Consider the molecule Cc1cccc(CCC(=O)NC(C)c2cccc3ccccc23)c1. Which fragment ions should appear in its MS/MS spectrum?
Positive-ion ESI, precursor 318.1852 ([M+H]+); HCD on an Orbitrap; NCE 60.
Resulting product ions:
msms = [(44.0493, 6), (105.0696, 5), (115.0540, 3), (119.0853, 11), (129.0696, 4), (153.0698, 19), (154.0776, 7), (155.0853, 100)]
